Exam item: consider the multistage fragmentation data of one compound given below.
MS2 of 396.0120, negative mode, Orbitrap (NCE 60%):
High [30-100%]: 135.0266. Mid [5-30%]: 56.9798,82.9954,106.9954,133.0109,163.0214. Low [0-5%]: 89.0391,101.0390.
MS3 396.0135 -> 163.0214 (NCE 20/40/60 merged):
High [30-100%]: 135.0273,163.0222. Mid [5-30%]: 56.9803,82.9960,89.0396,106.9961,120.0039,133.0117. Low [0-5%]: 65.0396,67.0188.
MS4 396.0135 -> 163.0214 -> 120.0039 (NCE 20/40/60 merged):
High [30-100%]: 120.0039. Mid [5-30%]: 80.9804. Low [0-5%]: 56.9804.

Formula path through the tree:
C17H15ClNO4S2- -(C8H8ClNO3S)-> C9H7OS- -(C2H3O)-> C7H4S-
Question: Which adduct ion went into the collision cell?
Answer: [M-H]-
Question: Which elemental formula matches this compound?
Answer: C17H16ClNO4S2
Question: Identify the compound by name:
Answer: 3-chloro-N-[2-(furan-2-yl)-2-(thiophen-2-yl)ethyl]-4-methoxybenzene-1-sulfonamide
Question: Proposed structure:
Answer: COc1ccc(S(=O)(=O)NCC(c2ccco2)c2cccs2)cc1Cl
